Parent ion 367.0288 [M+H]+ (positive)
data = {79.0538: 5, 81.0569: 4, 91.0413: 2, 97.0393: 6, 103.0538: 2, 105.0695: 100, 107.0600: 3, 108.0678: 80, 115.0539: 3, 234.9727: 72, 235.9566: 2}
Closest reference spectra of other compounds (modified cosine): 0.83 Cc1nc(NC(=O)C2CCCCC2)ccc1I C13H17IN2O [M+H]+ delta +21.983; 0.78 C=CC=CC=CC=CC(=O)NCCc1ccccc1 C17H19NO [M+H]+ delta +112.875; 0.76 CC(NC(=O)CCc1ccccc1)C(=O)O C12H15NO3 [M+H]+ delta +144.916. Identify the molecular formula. C15H15IN2O. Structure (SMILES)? Cc1ccccc1CC(=O)Nc1ccc(I)c(C)n1. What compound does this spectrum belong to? N-(5-iodo-6-methylpyridin-2-yl)-2-(2-methylphenyl)acetamide. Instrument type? Orbitrap ID-X. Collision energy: NCE 60%.
